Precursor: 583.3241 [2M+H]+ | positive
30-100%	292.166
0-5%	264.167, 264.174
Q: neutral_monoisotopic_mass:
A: 291.1583
Q: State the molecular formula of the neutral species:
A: C15H21N3O3
Q: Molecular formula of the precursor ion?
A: C30H43N6O6+
Q: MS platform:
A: Bruker timsTOF Pro 2
Q: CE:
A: 20 eV
Q: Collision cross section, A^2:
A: 228.4
